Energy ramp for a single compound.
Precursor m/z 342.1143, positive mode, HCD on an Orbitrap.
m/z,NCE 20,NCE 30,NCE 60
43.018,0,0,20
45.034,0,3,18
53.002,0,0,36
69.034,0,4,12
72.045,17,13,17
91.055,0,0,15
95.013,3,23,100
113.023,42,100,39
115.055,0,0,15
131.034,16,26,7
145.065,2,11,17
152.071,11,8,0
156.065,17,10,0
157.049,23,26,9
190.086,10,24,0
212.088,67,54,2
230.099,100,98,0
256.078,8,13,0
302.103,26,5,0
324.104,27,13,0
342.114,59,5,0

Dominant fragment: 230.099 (C11H14F2NO2+) at low energy, 95.013 (C5H3O2+) at high energy.
Ion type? [M+H]+. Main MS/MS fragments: 324.104 C16H16F2NO4+, 302.103 C16H16NO5+, 256.078 C12H12F2NO3+, 230.099 C11H14F2NO2+, 212.088 C11H12F2NO+, 190.086 C11H12NO2+, 157.049 C7H9O4+, 156.065 C7H10NO3+. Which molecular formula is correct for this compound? C16H17F2NO5. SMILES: O=C(O)C1(C(=O)N2CCOC(c3cccc(OC(F)F)c3)C2)CC1.
